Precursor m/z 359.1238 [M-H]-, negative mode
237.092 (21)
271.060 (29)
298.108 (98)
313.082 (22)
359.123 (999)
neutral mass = 360.1321
candidate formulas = C13H21ClN6O4 (-0.6 ppm), C16H25ClF4S (+2.5 ppm), C18H20N2O6 (-2.9 ppm), C10H22ClFN6O5 (-3.7 ppm); 45 CHNOPSFCl formulas within 5 ppm
formula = C18H20N2O6
groups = carboxylic acid; phenol; primary amine; benzene ring
name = L,L-dityrosine
smiles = NC(Cc1ccc(O)c(-c2cc(CC(N)C(=O)O)ccc2O)c1)C(=O)O
instrument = Orbitrap ID-X
collision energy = NCE 20
